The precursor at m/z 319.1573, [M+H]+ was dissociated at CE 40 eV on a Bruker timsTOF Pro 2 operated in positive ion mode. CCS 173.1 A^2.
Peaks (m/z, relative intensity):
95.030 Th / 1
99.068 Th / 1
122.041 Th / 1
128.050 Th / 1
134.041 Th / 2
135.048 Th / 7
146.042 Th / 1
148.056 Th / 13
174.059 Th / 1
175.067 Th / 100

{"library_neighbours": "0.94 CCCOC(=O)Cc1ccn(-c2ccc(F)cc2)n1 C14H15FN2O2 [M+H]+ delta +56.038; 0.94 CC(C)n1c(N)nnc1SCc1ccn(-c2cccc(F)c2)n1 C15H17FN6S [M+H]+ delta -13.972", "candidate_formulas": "C9H19FN10S (+0.4 ppm), C16H19FN4O2 (+2.6 ppm), C14H24FN2O3P (-2.6 ppm), C13H23FN4O2S (-8.0 ppm); 36 CHNOPSFCl formulas within 10 ppm", "formula": "C16H19FN4O2", "fragments": "175.067 C10H8FN2+", "groups": "amide, tertiary amine, benzene ring, morpholine, pyrazole, aryl fluoride", "smiles": "CC1OCCN(Cc2ccn(-c3ccc(F)cc3)n2)C1C(N)=O"}
